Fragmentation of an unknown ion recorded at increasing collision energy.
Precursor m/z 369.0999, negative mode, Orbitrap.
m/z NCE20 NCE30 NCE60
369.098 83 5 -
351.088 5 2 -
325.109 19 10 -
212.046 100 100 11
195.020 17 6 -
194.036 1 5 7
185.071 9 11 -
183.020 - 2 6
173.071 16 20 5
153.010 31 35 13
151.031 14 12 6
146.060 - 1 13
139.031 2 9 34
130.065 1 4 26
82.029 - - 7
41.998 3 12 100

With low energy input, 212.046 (C10H11ClNO2-) is the prominent product ion; with high energy input, 41.998 (CNO-) is.
- Adduct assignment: [M-H]-
- Fragment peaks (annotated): 325.109 C19H18ClN2O-; 212.046 C10H11ClNO2-; 173.071 C10H9N2O-; 146.060 C9H8NO-; 130.065 C9H8N-; 41.998 CNO-
- What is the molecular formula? C20H19ClN2O3
- Structure, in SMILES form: c1cccc2c(CC(=O)NCC(CC(=O)O)c3ccc(Cl)cc3)c[nH]c12
